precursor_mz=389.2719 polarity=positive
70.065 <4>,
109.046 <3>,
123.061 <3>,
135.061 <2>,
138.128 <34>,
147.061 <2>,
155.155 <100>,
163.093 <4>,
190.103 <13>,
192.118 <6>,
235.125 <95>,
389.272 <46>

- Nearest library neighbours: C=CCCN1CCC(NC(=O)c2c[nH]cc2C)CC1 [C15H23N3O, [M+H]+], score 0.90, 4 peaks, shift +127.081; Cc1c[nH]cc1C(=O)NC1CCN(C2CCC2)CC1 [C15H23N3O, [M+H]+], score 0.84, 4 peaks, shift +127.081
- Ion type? [M+H]+
- What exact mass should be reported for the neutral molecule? 388.2638
- Formula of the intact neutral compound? C22H33FN4O
- Fragment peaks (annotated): 235.125 C13H16FN2O+; 192.118 C12H15FN+; 190.103 C12H13FN+; 155.155 C9H19N2+; 138.128 C9H16N+
- In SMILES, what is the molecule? c1cc(F)ccc1C1CCNCC1CNC(=O)N1CCC2(CCNCC2)CC1
- Which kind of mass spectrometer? Bruker timsTOF Pro 2
- Which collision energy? stepped 20/40/60 eV
- Collision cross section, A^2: 204.5
